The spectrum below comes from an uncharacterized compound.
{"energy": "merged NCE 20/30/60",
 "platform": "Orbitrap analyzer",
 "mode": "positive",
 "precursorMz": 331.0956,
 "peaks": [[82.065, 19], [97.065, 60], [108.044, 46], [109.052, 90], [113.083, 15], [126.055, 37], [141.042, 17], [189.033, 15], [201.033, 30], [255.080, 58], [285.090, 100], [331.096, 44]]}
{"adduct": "[M+H]+", "formula": "C13H18N2O6S", "smiles": "OC(=O)C1(CNS(=O)(=O)c2cncc(OC)c2)CCOCC1"}
